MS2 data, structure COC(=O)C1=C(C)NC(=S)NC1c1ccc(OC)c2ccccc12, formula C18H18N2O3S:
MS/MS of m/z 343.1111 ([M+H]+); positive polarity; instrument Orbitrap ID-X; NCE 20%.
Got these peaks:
≤ 5 %	252.077 [C16H12O3+]
5–30 %	203.052 235.075 [C16H11O2+] 252.102 [C16H14NO2+] 284.128 [C17H18NO3+] 343.110 [C18H19N2O3S+]
> 30 %	185.038 [C7H9N2O2S+] 267.101 [C17H15O3+]
